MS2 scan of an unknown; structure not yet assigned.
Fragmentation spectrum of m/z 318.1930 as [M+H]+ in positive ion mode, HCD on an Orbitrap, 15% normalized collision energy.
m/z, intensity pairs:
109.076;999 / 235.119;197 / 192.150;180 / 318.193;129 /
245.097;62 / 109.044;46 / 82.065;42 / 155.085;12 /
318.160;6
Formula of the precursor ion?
C16H24N5O2+
Formula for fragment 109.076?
C6H9N2+
Assigned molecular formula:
C16H23N5O2
Proposed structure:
O(c1ncc(OC)cn1)C1CCN(Cc2cn(C)nc2C)CC1
